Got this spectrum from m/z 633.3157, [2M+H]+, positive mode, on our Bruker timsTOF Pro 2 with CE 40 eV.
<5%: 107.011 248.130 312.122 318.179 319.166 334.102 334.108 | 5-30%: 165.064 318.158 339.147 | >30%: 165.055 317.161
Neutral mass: 316.1535
Suggest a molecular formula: C16H20N4O3
What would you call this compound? 1-(2,3-dimethoxybenzoyl)-2-(1H-1,2,4-triazol-3-yl)piperidine
Predicted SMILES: COc1cccc(C(=O)N2CCCCC2c2nc[nH]n2)c1OC
